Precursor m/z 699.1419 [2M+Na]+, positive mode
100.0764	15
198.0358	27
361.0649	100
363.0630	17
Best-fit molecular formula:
C15H18N2O3S2
Count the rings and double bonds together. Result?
8
What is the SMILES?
O=C(C)NCCCS(=O)(=O)c1nc(-c2ccc(C)cc2)cs1
Instrument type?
Bruker timsTOF Pro 2
CE:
60 eV
CCS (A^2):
237.9
